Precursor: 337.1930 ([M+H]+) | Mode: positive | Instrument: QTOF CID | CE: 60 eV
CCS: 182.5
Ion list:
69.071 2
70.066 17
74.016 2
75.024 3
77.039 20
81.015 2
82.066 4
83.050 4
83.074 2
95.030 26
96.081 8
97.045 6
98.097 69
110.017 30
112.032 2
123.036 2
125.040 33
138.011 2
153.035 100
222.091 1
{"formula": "C18H25FN2O3", "smiles": "COc1cccc(C(=O)NC2CCN(CC3CCOC3)CC2)c1F", "name": "2-fluoro-3-methoxy-N-{1-[(oxolan-3-yl)methyl]piperidin-4-yl}benzamide"}
